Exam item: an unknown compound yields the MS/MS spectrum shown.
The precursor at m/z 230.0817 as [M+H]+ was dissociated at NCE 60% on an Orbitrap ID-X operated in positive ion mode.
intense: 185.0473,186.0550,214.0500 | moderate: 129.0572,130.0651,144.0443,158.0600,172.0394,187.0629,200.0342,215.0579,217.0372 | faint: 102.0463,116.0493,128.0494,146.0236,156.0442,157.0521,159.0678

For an [M+H]+ ion, the uncharged species has mass 230.0817 - 1.0073 = 229.0744 Da.
8 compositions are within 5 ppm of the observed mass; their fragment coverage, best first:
C13H11NO3 +2.3 ppm, 98%
C5H13ClFN5O2 +1.1 ppm, 87%
C6H11N7OS -0.7 ppm, 68%
C11H13F2NS +3.3 ppm, 48%
C6H17ClN3O2P -1.2 ppm, 37%
Formula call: C13H11NO3 | +2.3 ppm | RDBE 9
Fragment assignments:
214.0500 C12H8NO3+, loss of CH4
200.0342 C11H6NO3+, loss of C2H6
186.0550 C11H8NO2+, loss of C2H4O
185.0473 C11H7NO2+, loss of C2H5O
158.0600 C10H8NO+, loss of C3H4O2
For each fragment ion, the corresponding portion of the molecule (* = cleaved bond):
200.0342 *Oc1ccc2nc3occc3c(O*)c2c1
The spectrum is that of Pteleine, C13H11NO3, SMILES COc1ccc2nc3occc3c(OC)c2c1.
Class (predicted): Furanoquinolines
